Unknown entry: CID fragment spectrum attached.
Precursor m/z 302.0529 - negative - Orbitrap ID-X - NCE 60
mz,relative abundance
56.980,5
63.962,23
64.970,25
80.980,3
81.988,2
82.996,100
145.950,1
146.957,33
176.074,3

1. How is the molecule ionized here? [M-H]-
2. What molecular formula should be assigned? C12H17NO4S2
3. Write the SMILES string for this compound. CC1CCCN(S(=O)(=O)c2csc(C(=O)O)c2)CC1
